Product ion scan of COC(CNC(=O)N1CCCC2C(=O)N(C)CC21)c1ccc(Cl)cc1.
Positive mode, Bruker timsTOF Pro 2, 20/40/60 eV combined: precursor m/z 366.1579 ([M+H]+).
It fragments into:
# m/z	Rel. Int.	annotation
181.097	1.00	C9H13N2O2+
153.102	0.52	C8H13N2O+
334.132	0.41	C17H21ClN3O2+
124.076	0.24	C7H10NO+
96.081	0.16	C6H10N+
111.056	0.12	C5H7N2O+
125.073	0.11	C6H9N2O+
155.118	0.10	C8H15N2O+
99.056	0.06	C4H7N2O+
152.095	0.06
96.045	0.05	C5H6NO+
125.107	0.04	C7H13N2+
138.092	0.03	C8H12NO+
113.071	0.03	C5H9N2O+
137.071	0.03	C7H9N2O+
126.092	0.02	C7H12NO+
Collision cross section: 192.6
